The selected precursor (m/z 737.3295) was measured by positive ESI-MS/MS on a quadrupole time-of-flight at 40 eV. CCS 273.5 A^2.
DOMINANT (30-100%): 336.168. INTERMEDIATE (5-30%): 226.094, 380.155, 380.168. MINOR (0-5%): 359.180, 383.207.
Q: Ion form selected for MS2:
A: [2M+Na]+
Q: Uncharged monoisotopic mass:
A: 357.1689
Q: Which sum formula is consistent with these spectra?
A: C19H23N3O4
Q: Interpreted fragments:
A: 336.168 C18H23N3NaO2+
Q: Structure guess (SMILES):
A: CCN(Cc1nc2ccccc2c(=O)[nH]1)C(=O)C(C(=O)O)C1CCCC1
